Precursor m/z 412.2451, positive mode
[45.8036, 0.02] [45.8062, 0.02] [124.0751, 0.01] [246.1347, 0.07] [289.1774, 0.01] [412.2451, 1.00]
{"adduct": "[M+H]+", "candidate_formulas": "C21H29N7O2 (-1.1 ppm), C20H33N3O6 (+2.2 ppm), C19H38ClNO6 (-2.3 ppm), C18H35F2N3O3S (+2.7 ppm), C19H42NO2PS2 (-4.0 ppm); 31 CHNOPSFCl formulas within 5 ppm", "formula": "C21H29N7O2", "fragments": "246.1347 C12H16N5O+", "rdbe": "11", "smiles": "C(C)(C)c1ocnc1CN1CCN(c2ncnc3c2ncn3CC2CCCO2)CC1", "name": "9-[(oxolan-2-yl)methyl]-6-(4-{[5-(propan-2-yl)-1,3-oxazol-4-yl]methyl}piperazin-1-yl)-9H-purine", "instrument": "Orbitrap ID-X", "collision_energy": "NCE 15"}
